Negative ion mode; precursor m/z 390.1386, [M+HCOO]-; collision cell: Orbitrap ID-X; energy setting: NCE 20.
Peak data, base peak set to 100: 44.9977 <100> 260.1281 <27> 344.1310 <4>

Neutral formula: C19H23NO3S. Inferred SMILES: CCOc1ccc(CC(=O)NCC(O)(c2cccs2)C2CC2)cc1.
